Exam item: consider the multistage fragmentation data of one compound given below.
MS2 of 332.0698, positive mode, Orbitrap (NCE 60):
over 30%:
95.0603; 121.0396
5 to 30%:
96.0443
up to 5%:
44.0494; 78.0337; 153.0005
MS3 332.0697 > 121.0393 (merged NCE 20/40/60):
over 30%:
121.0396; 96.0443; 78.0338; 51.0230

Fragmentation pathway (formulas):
C15H14N3O4S+ -(C9H9NO3S)-> C6H5N2O+
Ion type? [M+H]+
Give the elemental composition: C15H13N3O4S
Compound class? Organoheterocyclic compounds / Benzothiazines
Proposed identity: piroxicam
Deduced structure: c1(NC(=O)C2=C(O)c3ccccc3S(=O)(=O)N2C)ccccn1
